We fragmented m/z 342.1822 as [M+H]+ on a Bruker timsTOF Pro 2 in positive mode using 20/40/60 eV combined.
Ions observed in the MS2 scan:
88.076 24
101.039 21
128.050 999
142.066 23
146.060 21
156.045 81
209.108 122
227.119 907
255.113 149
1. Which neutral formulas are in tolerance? C19H23N3O3 (+2.9 ppm), C10H28N7O2PS (-4.0 ppm), C12H20FN9O2 (+7.4 ppm); 41 CHNOPSFCl formulas within 10 ppm
2. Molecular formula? C19H23N3O3
3. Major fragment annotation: 255.113 C15H15N2O2+; 227.119 C14H15N2O+; 209.108 C14H13N2+; 156.045 C10H6NO+; 128.050 C9H6N+
4. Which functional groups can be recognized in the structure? amide, benzene ring, pyridine, morpholine
5. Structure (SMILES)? CC(C)C(NC(=O)c1nccc2ccccc12)C(=O)N1CCOCC1
